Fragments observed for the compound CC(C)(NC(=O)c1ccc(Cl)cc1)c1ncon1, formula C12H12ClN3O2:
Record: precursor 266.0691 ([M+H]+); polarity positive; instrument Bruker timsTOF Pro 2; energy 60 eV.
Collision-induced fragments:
74.0151 11
75.0229 35
84.9838 2
110.9999 100
138.9949 15
139.0060 4
